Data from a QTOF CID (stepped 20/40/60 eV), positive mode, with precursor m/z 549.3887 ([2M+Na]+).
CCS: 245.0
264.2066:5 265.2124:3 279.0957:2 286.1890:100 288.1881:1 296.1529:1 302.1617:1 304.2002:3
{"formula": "C15H25N3O"}
